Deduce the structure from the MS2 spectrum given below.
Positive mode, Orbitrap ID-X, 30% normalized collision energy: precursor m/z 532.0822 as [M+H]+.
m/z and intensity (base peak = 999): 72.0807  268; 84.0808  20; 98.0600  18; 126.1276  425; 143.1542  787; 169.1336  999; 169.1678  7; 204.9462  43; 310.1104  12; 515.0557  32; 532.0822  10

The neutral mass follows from [M+H]+ as 532.0822 - 1.0073 = 531.0749 Da.
Elemental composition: C20H24BrF2N5O3S, -0.4 ppm, RDBE 10.
Fragment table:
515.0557 C20H22BrF2N4O3S+, loss of ammonia (H3N)
204.9462 C7H4BrF2+, loss of C13H21N5O3S
169.1336 C9H17N2O+, loss of C11H8BrF2N3O2S
143.1542 C8H19N2+, loss of C12H6BrF2N3O3S
126.1276 C8H16N+, loss of C12H9BrF2N4O3S
72.0807 C4H10N+, loss of C16H15BrF2N4O3S
Fragments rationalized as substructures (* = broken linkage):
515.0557 *C(=O)c1c(OCc2c(F)cc(Br)cc2F)nsc1NC(=O)NCCCCN1CCCC1
204.9462 *Cc1c(F)cc(Br)cc1F
169.1336 *C(=O)NCCCCN1CCCC1
143.1542 *NCCCCN1CCCC1
Everything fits c1(COc2nsc(NC(=O)NCCCCN3CCCC3)c2C(N)=O)c(F)cc(Br)cc1F, a C20H24BrF2N5O3S molecule.
